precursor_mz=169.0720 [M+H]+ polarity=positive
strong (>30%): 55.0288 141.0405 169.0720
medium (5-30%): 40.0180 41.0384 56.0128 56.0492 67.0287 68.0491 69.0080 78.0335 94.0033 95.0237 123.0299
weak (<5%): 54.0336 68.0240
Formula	C6H8N4O2
Groups	carboxylic acid, guanidine
Smiles	N12CCCN=C1N=C(C(=O)O)N2
Instrument	Orbitrap ID-X
Collision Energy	60% (normalized)
